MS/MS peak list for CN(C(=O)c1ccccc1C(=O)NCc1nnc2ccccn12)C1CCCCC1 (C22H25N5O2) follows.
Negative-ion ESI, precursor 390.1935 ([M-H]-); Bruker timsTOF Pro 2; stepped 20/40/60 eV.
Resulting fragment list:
390.194 100
278.082 43
277.074 36
146.025 36
118.042 19
